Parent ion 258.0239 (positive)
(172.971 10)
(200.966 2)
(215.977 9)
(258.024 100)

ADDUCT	[M+H]+
FORMULA	C9H12BrN3O
FRAGMENTS	215.977 C6H7BrN3O+; 172.971 C5H6BrN2+
NEUTRAL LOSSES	C3H6 (propene) to 215.977
GROUPS	amide, pyridine, aryl bromide
SMILES	CC(C)NC(=O)c1cc(N)ncc1Br
INSTRUMENT	Orbitrap ID-X
COLLISION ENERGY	NCE 20
